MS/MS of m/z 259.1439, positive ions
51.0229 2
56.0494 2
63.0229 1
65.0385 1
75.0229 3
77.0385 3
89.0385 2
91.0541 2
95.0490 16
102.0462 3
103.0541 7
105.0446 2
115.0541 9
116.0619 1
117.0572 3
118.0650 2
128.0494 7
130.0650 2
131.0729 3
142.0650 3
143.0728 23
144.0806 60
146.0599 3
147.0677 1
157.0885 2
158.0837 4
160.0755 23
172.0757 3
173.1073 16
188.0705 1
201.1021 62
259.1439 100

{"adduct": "[M+H]+", "formula": "C15H18N2O2", "diagnostic_ions": "77.0385 = phenyl", "smiles": "Cc1cc(C(=O)N(C)C(C)CO)c2ccccc2n1", "instrument": "Orbitrap ID-X, MSn scans merged into one pseudo-MS2", "collision_energy": "NCE 20/40/45/60 merged"}
